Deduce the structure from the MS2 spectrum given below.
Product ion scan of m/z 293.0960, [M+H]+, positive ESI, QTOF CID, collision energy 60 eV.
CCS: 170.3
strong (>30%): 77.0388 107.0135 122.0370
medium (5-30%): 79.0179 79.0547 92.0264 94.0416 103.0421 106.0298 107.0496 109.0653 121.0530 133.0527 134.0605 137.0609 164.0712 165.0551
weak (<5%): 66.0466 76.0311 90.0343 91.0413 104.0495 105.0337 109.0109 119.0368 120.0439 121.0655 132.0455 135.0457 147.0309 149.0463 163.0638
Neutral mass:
292.0882
Which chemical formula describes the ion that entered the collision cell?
C14H17N2O3S+
Note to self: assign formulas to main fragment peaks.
137.0609 C8H9O2+, 122.0370 C7H6O2+, 109.0653 C7H9O+, 107.0496 C7H7O+, 94.0416 C6H6O+, 92.0264 C6H4O+, 79.0547 C6H7+, 77.0388 C6H5+
Which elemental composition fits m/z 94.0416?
C6H6O+
Which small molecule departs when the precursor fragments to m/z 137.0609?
C6H8N2OS
Any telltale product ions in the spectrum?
77.0388 = phenyl
Which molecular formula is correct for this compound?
C14H16N2O3S
Degree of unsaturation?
8
Anyone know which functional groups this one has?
methoxy; thioether; benzene ring
SMILES:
COc1cc(OC)cc(-c2nnc(SC3CCC3)o2)c1
